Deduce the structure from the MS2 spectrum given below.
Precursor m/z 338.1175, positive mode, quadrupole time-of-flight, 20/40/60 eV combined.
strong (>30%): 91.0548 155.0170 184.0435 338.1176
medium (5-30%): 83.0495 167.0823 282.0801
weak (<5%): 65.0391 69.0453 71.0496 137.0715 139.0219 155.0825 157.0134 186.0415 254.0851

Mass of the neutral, [M+H]+ basis: 338.1175 - 1.0073 = 337.1102 Da
Of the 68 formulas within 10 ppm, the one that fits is C15H19N3O4S (+1.8 ppm, RDBE 8).
MS2 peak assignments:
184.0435 C8H10NO2S+, loss of C7H10N2O2
167.0823 C8H11N2O2+, loss of C7H9NO2S
155.0170 C7H7O2S+, loss of C8H13N3O2
139.0219 C7H7OS+, loss of C8H13N3O3
91.0548 C7H7+, loss of C8H13N3O4S
83.0495 C5H7O+, loss of C10H13N3O3S
69.0453 C3H5N2+, loss of C12H15NO4S
Substructures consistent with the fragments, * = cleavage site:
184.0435 *CNS(=O)(=O)c1ccccc1C
167.0823 *CC1CCOC1c1nc(C)no1
155.0170 *S(=O)(=O)c1ccccc1C
91.0548 *c1ccccc1C
The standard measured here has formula C15H19N3O4S and structure Cc1noc(C2OCCC2CNS(=O)(=O)c2ccccc2C)n1.
